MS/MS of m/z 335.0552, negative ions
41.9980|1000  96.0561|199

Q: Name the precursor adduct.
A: [M-H]-
Q: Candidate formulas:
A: C14H13ClN4O4 (-0.2 ppm), C14H21ClO3S2 (+1.2 ppm), C20H13FO2S (+1.3 ppm), C10H22FO5PS2 (-1.6 ppm); 57 CHNOPSFCl formulas within 5 ppm
Q: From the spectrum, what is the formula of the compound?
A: C14H13ClN4O4
Q: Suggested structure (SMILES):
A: Cc1nn(C)c(C(=O)NNC(=O)c2ccc3c(c2)OCO3)c1Cl
Q: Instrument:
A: Orbitrap ID-X
Q: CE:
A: NCE 60
